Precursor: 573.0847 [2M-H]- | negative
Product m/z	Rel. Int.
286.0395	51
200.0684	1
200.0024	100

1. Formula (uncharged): C11H13NO6S
2. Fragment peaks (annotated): 286.0395 C11H12NO6S-; 200.0024 C7H6NO4S-
3. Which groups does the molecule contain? carboxylic acid, sulfonamide, benzene ring
4. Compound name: 3-(1,3-dioxaindane-4-sulfonamido)butanoic acid
5. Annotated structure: CC(CC(=O)O)NS(=O)(=O)c1cccc2c1OCO2
6. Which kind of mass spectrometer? Bruker timsTOF Pro 2
7. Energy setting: 40 eV
8. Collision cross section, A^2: 212.7
